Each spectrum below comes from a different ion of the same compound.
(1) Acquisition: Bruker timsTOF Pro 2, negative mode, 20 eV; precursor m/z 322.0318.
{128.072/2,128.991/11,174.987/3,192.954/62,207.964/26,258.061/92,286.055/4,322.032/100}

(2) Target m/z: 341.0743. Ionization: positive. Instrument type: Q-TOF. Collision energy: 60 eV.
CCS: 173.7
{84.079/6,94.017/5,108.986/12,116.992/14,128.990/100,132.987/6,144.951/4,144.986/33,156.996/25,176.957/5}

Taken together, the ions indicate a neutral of 323.0391 from 322.0318 as [M-H]-, 323.0405 from 341.0743 as [M+NH4]+.
1. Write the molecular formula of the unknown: C12H15ClFNO4S
2. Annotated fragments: from the [M-H]- precursor, 286.055 C12H13FNO4S-, 258.061 C11H13FNO3S-, 207.964 C6H4ClFNO2S-, 192.954 C6H3ClFO2S-, 128.991 C6H3ClF-
3. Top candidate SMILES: CC(C)(C)C(NS(=O)(=O)c1ccc(F)cc1Cl)C(=O)O
4. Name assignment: (2R)-2-(2-chloro-4-fluorobenzenesulfonamido)-3,3-dimethylbutanoic acid
